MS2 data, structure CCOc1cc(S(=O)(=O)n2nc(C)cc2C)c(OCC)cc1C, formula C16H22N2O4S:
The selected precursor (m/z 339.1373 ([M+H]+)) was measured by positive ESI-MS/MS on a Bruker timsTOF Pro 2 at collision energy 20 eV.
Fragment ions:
95.0860 20
123.0446 35
123.0812 34 C8H11O+
133.0656 44 C9H9O+
135.0813 21 C9H11O+
136.0888 24 C9H12O+
139.0395 34
151.0760 999 C9H11O2+
164.0844 29 C10H12O2+
167.0714 140
171.0118 129
179.1072 913 C11H15O2+
195.1027 321
197.0642 46 C10H13O2S+
199.0434 858 C9H11O3S+
243.0692 289 C11H15O4S+
339.1386 185 C16H23N2O4S+
CCS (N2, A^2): 175.7
